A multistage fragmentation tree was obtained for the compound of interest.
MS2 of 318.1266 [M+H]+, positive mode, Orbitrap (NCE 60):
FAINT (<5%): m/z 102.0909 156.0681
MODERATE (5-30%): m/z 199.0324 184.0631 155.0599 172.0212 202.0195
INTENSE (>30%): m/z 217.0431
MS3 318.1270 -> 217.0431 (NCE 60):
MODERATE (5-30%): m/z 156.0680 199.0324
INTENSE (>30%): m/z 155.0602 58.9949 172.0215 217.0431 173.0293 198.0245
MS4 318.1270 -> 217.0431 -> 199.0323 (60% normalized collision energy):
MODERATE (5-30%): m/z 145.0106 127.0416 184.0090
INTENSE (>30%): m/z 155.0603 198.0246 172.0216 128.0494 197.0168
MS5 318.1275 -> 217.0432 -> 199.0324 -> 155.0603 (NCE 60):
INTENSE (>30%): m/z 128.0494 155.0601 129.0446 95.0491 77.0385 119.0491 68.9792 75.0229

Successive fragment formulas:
C16H20N3O2S+ -(C5H11NO)-> C11H9N2OS+ -(H2O)-> C11H7N2S+ -(CS)-> C10H7N2+
1. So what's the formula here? C16H19N3O2S
2. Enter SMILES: Cc1ccc(-c2ncccc2NC(=O)N2CCCC2CO)s1
